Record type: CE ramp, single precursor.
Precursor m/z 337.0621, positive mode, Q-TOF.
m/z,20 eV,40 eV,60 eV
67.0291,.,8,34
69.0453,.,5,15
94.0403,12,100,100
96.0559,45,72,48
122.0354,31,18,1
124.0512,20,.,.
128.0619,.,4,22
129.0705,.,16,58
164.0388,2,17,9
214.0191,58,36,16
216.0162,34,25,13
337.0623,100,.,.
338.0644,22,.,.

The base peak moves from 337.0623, C15H15Cl2N4O+, at the lowest energy to 94.0403, C4H4N3+, at the highest.
1. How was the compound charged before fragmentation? [M+H]+
2. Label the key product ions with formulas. 214.0191 C10H10Cl2N+, 164.0388 C10H9Cl+, 129.0705 C10H9+, 128.0619 C10H8+, 124.0512 C5H6N3O+, 122.0354 C5H4N3O+, 96.0559 C4H6N3+, 94.0403 C4H4N3+
3. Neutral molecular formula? C15H14Cl2N4O
4. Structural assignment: O=C(c1nccnc1N)N1CCc2cc(Cl)c(Cl)cc2C1C
